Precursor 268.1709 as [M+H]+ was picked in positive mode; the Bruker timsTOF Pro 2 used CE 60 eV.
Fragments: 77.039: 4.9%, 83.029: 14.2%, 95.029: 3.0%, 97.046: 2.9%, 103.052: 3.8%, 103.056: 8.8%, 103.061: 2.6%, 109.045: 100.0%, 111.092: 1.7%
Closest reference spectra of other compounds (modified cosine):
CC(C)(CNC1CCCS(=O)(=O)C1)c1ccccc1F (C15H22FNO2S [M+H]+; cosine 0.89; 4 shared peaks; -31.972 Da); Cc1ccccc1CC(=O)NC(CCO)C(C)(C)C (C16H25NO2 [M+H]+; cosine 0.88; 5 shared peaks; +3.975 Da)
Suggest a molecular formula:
C15H22FNO2
Precursor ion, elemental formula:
C15H23FNO2+
What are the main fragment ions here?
109.045 C7H6F+, 103.052 C8H7+, 95.029 C6H4F+, 77.039 C6H5+
Double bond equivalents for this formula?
5
Does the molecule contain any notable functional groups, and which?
amide; methoxy; benzene ring; aryl fluoride
SMILES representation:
COCC(=O)NC(CC(C)(C)C)c1ccc(F)cc1
